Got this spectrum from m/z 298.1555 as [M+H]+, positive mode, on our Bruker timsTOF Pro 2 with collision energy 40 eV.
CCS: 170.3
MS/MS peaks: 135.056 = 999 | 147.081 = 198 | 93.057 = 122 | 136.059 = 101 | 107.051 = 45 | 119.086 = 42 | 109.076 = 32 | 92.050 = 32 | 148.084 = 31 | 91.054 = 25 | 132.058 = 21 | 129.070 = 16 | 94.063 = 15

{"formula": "C17H19N3O2", "smiles": "O=C(NCc1cccnc1)N1CCCC1c1ccc(O)cc1", "name": "2-(4-hydroxyphenyl)-N-[(pyridin-3-yl)methyl]pyrrolidine-1-carboxamide"}
